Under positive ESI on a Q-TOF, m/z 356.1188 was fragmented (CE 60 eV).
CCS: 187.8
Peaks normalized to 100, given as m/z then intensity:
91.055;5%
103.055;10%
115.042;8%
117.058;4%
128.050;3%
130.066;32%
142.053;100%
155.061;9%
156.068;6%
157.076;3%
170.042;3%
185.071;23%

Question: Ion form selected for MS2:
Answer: [M+H]+
Question: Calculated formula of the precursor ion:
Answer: C17H18N5O2S+
Question: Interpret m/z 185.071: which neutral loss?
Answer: C6H9N3OS
Question: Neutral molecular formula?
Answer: C17H17N5O2S
Question: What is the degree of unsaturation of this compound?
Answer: 12
Question: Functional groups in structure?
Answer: amide, benzene ring
Question: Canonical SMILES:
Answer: c1(-n2ccc(=O)c(C(=O)Nc3nnc(C(C)C)s3)n2)ccc(C)cc1
